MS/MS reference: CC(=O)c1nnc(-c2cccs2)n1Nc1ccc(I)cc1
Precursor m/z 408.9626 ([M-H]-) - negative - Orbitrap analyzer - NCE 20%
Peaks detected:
>30%: [242.940 / 283.930]
5-30%: [126.904 [I-]]
